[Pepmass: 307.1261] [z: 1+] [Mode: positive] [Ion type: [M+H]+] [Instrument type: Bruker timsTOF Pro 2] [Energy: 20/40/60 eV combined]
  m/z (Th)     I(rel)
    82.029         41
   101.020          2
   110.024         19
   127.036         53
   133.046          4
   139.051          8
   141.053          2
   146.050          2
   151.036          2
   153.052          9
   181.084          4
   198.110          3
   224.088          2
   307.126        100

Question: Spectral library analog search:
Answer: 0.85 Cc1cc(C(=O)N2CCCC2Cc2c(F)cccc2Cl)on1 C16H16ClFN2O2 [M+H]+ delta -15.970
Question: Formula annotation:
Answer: C16H16F2N2O2
Question: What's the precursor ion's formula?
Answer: C16H17F2N2O2+
Question: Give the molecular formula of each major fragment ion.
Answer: 198.110 C11H14F2N+; 181.084 C11H11F2+; 153.052 C9H7F2+; 139.051 C6H7N2O2+; 127.036 C7H5F2+; 110.024 C5H4NO2+; 82.029 C4H4NO+
Question: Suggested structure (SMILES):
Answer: Fc1ccc(F)cc1C1CCCN(C(=O)c2cc(C)no2)C1
